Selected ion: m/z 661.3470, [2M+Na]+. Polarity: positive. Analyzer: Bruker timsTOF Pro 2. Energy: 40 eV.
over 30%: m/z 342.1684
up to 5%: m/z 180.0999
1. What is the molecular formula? C18H25NO4
2. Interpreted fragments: 342.1684 C18H25NNaO4+
3. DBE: 7
4. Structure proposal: Cc1ccccc1C(CC(=O)O)NC(=O)CCC1CCOCC1
